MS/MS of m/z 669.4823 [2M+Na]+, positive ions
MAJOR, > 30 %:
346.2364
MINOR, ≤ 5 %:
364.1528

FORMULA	C19H33NO3
FRAGMENTS	346.2364 C19H33NNaO3+
INSTRUMENT	Bruker timsTOF Pro 2
COLLISION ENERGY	40 eV
CCS	259.8
